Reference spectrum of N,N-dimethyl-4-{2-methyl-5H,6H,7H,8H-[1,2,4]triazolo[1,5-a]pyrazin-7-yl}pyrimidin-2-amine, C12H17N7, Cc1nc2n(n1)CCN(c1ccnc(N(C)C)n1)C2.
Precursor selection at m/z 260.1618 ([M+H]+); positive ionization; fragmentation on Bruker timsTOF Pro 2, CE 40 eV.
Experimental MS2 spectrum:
122.0717 1.00 "C6H8N3+" | 151.0982 0.76 "C7H11N4+" | 165.1141 0.53 "C8H13N4+" | 177.1139 0.28 "C9H13N4+" | 95.0611 0.16 "C5H7N2+" | 260.1625 0.14 "C12H18N7+" | 163.0984 0.13 "C8H11N4+" | 96.0567 0.11 "C4H6N3+" | 136.0868 0.09 "C7H10N3+" | 149.0831 0.08 "C7H9N4+" | 191.1298 0.07 | 120.0560 0.06 "C6H6N3+" | 138.1019 0.06 | 150.1035 0.06 "C8H12N3+" | 135.0795 0.06 "C7H9N3+" | 162.0912 0.06 "C8H10N4+" | 139.0989 0.05 "C6H11N4+"
